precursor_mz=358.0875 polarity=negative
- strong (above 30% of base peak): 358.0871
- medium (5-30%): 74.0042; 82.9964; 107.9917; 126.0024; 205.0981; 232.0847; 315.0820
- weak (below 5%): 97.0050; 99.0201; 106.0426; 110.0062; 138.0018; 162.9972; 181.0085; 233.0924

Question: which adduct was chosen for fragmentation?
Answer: [M-H]-
Question: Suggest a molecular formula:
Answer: C17H17N3O4S
Question: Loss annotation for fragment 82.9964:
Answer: C13H13N3O4
Question: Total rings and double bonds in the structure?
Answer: 11
Question: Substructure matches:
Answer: amide, methoxy, benzene ring, thiophene
Question: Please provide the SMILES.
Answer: COc1ccc(CCNC(=O)Cn2nc(-c3cccs3)oc2=O)cc1
Question: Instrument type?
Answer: Bruker timsTOF Pro 2
Question: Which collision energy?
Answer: stepped 20/40/60 eV
Question: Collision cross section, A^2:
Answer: 184.9
